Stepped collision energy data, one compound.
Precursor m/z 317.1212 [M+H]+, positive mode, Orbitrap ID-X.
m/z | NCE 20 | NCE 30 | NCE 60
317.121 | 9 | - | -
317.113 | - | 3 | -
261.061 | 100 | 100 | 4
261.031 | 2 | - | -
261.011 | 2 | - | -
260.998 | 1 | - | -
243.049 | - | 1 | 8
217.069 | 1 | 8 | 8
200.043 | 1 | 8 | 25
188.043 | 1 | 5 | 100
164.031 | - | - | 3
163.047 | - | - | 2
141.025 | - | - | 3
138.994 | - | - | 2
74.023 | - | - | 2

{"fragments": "200.043 C8H5F3N3+; 188.043 C7H5F3N3+", "formula": "C13H15F3N4O2", "smiles": "CC(C)(C)OC(=O)NCc1nnc2cc(C(F)(F)F)ccn12"}
